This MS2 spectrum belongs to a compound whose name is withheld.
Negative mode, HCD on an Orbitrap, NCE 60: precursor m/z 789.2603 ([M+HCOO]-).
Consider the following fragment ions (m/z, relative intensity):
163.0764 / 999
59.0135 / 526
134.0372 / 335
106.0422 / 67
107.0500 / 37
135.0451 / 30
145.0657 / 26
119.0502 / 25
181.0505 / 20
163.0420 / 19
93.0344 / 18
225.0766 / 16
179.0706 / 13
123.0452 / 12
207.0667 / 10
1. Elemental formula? C37H44O16
2. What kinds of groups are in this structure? ester; phenol; alcohol; glycoside; benzene ring
3. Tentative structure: O(c1ccc(COC(=O)C(O)(Cc2ccc(O)cc2)C(C)OC(=O)C(O)(Cc2ccc(O)cc2)C(C)OC(C)=O)cc1)C1OC(CO)C(O)C(O)C1O
